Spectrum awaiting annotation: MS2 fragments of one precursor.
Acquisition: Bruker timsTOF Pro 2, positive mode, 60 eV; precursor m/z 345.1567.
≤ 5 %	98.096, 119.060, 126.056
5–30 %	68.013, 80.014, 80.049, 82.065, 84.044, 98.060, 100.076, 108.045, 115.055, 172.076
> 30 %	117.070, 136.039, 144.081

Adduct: [M+H]+
Neutral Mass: 344.1485
Precursor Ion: C17H21N4O4+
Fragments: 136.039 C7H6NO2+; 108.045 C6H6NO+; 80.049 C5H6N+
Diagnostic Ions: 100.076 = methylene-morpholinium
Formula: C17H20N4O4
Rdbe: 10
Groups: amide, morpholine
Smiles: CC1OCCN(C(=O)c2cc(C3CC3)no2)C1c1nc(C2CC2)no1
